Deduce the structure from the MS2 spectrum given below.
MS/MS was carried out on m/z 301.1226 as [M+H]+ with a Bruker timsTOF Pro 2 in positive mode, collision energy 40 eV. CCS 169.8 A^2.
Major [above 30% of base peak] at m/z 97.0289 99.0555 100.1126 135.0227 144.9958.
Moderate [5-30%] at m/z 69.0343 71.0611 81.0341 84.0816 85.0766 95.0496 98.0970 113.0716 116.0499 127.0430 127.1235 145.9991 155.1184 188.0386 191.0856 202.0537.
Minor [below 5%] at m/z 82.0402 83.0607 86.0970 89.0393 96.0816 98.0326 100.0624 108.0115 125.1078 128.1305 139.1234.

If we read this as [M+H]+, the neutral should be 301.1226 - 1.0073 = 300.1153 Da.
Mass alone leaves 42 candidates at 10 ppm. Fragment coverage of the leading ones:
C12H18FN4O2P +0.6 ppm, 62%
C8H15F3N6O3 -1.5 ppm, 63%
C11H14F2N6O2 +2.3 ppm, 72%
C13H20N2O4S +3.2 ppm, 88%
C8H18F2N6O2S -8.9 ppm, 64%
C13H20N2O4S was retained as the molecular formula: +3.2 ppm, RDBE 5, best fragment agreement.
Annotated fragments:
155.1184 C8H15N2O+, loss of C5H6O3S
144.9958 C5H5O3S+, loss of C8H16N2O
100.1126 C6H14N+, loss of C7H7NO4S
99.0555 C4H7N2O+, loss of C9H14O3S
81.0341 C5H5O+, loss of C8H16N2O3S
For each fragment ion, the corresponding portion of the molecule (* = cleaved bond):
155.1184 *N1CCN(CC(C)C)C(=O)C1
144.9958 *S(=O)(=O)c1ccc(C)o1
100.1126 *CCN(*)CC(C)C
99.0555 *N1CCN(*)C(=O)C1
The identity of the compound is Cc1ccc(S(=O)(=O)N2CCN(CC(C)C)C(=O)C2)o1, formula C13H20N2O4S.
